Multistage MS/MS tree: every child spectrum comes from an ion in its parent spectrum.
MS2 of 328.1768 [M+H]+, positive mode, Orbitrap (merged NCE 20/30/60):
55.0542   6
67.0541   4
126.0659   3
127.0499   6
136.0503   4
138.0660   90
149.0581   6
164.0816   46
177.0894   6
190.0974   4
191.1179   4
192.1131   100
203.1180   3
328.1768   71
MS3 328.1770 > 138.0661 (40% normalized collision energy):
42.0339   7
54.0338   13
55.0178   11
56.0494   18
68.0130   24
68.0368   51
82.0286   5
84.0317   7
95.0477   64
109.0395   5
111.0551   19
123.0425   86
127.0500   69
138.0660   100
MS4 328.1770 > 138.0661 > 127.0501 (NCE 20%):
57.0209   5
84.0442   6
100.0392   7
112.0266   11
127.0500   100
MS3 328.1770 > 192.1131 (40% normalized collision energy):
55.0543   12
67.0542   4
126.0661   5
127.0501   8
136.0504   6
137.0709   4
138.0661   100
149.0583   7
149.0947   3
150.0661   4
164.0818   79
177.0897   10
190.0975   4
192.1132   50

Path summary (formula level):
C17H22N5O2+ -(C11H14N2O)-> C6H8N3O+
C17H22N5O2+ -(C7H8N2O)-> C10H14N3O+
Best-fit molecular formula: C17H21N5O2. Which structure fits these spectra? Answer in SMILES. COc1cnc(N2CCC(COc3ccc(C4CC4)nn3)C2)nc1.
